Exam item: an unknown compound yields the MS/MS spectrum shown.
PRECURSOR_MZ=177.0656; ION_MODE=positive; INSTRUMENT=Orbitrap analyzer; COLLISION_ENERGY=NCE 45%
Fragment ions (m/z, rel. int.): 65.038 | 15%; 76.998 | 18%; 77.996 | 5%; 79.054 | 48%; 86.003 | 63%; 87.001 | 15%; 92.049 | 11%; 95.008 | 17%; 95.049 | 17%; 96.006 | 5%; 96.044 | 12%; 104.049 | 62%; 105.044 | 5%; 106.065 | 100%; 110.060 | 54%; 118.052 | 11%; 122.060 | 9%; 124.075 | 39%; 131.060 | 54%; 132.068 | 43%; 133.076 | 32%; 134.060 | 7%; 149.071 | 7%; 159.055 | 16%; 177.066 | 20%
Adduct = [M+H]+
Neutral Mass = 176.0586
Precursor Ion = C9H9N2O2+
Fragments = 159.055 C9H7N2O+, 149.071 C8H9N2O+, 133.076 C8H9N2+, 132.068 C8H8N2+, 131.060 C8H7N2+, 118.052 C7H6N2+
Formula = C9H8N2O2
Groups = carboxylic acid, pyridine, pyrazole
Smiles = Cc1cccn2ncc(C(=O)O)c12
